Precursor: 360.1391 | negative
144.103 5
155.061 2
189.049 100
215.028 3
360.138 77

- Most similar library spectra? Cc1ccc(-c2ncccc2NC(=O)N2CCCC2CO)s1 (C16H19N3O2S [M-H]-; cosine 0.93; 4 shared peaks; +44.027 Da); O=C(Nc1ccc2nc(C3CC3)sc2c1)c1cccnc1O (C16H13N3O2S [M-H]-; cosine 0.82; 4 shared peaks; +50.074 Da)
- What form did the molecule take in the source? [M-H]-
- Neutral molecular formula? C18H23N3O3S
- Determine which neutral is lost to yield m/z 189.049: C8H13NO3
- Rings/DBs: 9
- What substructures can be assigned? alcohol; urea; pyridine; thiophene
- What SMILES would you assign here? Cc1cc(-c2ncccc2NC(=O)N(C)CC2(O)CCOCC2)cs1
- MS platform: Bruker timsTOF Pro 2
- Which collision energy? 20 eV
- Collision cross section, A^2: 190.5
